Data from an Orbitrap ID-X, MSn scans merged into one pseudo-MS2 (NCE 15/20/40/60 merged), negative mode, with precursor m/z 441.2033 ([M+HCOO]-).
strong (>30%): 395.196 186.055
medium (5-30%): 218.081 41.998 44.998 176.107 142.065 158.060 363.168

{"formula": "C23H28N2O4", "precursor_ion": "C24H29N2O6-", "fragments": "395.196 C23H27N2O4-, 44.998 CHO2-, 41.998 CNO-", "neutral_losses": "CH2O2 (formic acid from the adduct) to 395.196", "smiles": "COC(=O)CNC(=O)C(Cc1ccccc1)NC(=O)c1ccc(C(C)(C)C)cc1"}
